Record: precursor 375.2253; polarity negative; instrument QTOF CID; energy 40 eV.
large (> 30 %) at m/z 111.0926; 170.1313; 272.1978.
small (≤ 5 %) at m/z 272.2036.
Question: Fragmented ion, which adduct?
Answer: [M+HCOO]-
Question: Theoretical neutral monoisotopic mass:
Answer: 330.2267
Question: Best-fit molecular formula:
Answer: C15H30N4O4
Question: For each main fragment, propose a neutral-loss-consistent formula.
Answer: 272.1978 C13H26N3O3-, 170.1313 C8H16N3O-, 111.0926 C6H11N2-
Question: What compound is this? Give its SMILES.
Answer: C(=O)(NC(CCOC)COC)N1CCCCC1CNC(=O)NC
